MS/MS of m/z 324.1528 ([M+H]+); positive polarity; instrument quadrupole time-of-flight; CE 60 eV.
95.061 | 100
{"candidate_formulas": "C11H22F5N3S (+0.2 ppm), C17H23FNO2P (+1.5 ppm), C14H24F2NO3P (-2.1 ppm), C16H19F2N3O2 (+3.1 ppm), C13H23F2N3O2S (-7.4 ppm); 34 CHNOPSFCl formulas within 10 ppm", "formula": "C16H19F2N3O2", "smiles": "Cn1nccc1CN1CCOC(c2cccc(OC(F)F)c2)C1"}
